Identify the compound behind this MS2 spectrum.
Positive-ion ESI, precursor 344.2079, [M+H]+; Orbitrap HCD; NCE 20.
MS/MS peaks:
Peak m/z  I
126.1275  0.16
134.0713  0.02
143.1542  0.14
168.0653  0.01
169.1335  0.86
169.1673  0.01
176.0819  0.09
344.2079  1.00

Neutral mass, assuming [M+H]+: 344.2079 - 1.0073 = 343.2006 Da.
Of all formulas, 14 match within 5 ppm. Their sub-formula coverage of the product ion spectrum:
C18H25N5O2 -0.6 ppm, 99%
C9H27FN9O2P -0.9 ppm, 98%
C13H25F4N5O +3.2 ppm, 91%
C15H26FN5O3 -3.9 ppm, 93%
C18H25N5O2 was retained as the molecular formula: -0.6 ppm, RDBE 9, best fragment agreement.
Fragment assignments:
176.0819 C9H10N3O+, loss of C9H16N2O
169.1335 C9H17N2O+, loss of C9H9N3O
143.1542 C8H19N2+, loss of C10H7N3O2
126.1275 C8H16N+, loss of C10H10N4O2
Observed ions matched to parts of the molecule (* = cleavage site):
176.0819 *Nc1cccc(-c2noc(C)n2)c1
169.1335 *C(=O)NCCC1CCN(C)CC1
143.1542 *NCCC1CCN(C)CC1
126.1275 *CCC1CCN(C)CC1
Compound: C(CC1CCN(C)CC1)NC(=O)Nc1cccc(-c2noc(C)n2)c1; Formula: C18H25N5O2
